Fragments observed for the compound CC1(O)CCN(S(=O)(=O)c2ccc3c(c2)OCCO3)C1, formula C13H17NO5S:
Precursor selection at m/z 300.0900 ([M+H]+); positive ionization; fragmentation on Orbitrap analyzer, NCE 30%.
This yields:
strong (above 30% of base peak): 199.006, 153.055
medium (5-30%): 151.039, 62.018, 82.065, 282.080
weak (below 5%): 84.081
